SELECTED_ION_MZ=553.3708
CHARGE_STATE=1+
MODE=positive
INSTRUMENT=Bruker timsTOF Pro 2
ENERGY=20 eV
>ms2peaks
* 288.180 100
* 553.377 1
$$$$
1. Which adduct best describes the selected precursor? [2M+Na]+
2. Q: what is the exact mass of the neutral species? 265.1903
3. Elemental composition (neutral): C13H23N5O
